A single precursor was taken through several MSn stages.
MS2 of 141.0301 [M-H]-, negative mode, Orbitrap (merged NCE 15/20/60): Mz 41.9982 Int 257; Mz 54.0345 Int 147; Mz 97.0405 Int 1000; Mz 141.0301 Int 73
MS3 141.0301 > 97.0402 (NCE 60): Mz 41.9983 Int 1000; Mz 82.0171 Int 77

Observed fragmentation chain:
C5H5N2O3- -(CO2)-> C4H5N2O-
Predicted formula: C5H6N2O3. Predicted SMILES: Cn1c(C(=O)O)c[nH]c1=O.
